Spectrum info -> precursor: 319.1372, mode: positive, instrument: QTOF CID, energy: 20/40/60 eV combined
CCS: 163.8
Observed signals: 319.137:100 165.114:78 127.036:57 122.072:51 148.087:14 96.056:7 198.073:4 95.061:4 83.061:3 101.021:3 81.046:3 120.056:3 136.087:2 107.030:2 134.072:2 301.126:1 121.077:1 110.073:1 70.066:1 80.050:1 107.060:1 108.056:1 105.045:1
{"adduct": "[M+H]+", "formula": "C16H16F2N4O", "groups": "amide, aniline nitrogen, benzene ring, piperazine, aryl fluoride", "smiles": "O=C(Cc1ccc(F)c(F)c1)N1CCN(c2cccnn2)CC1"}
